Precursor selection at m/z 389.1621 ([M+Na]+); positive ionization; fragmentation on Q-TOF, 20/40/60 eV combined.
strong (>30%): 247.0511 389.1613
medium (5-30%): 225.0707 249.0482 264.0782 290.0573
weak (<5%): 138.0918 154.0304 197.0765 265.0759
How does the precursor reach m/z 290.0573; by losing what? C6H13N
So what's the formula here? C17H26N4O3S
What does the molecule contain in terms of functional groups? amide; phenol; urea; thioether; pyrimidine
Identify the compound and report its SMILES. CCCc1cc(O)nc(SC(C)C(=O)NC(=O)NC2CCCCC2)n1
Record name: 1-cyclohexyl-3-{2-[(4-hydroxy-6-propylpyrimidin-2-yl)sulfanyl]propanoyl}urea
